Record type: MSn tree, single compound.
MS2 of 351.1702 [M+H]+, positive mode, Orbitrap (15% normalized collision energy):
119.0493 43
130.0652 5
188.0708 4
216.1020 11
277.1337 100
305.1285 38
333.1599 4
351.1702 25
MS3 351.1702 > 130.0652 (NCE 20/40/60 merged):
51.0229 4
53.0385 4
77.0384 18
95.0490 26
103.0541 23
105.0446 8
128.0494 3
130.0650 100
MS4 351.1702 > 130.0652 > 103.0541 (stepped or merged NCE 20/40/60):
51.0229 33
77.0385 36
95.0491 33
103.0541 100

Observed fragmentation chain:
C21H23N2O3+ -(C12H15NO3)-> C9H8N+ -(CHN)-> C8H7+
FORMULA	C21H22N2O3
SMILES	CCOC(=O)C(Cc1c[nH]c2ccccc12)NC(=O)c1ccc(C)cc1
